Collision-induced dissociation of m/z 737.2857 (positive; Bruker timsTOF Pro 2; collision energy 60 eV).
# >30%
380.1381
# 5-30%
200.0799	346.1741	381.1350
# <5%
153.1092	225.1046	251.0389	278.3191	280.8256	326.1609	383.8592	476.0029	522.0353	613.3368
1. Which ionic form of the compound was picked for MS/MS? [2M+Na]+
2. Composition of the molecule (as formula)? C19H20FN3O3
3. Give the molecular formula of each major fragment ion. 380.1381 C19H20FN3NaO3+, 200.0799 C9H11N3NaO+
4. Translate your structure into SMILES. O=C(O)c1cn[nH]c1C1CCCCN1C(=O)CC=Cc1ccc(F)cc1
5. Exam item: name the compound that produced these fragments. 5-{1-[4-(4-fluorophenyl)but-3-enoyl]piperidin-2-yl}-1H-pyrazole-4-carboxylic acid
